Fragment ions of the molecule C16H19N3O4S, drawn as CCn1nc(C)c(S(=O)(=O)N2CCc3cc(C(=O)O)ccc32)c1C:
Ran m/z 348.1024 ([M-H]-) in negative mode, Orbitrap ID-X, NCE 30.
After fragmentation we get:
large, over 30%: [161.0477, 187.0541]
medium, 5 to 30%: [160.0398, 186.0463, 304.1122, 348.1026]
small, up to 5%: [132.0451, 171.0590]
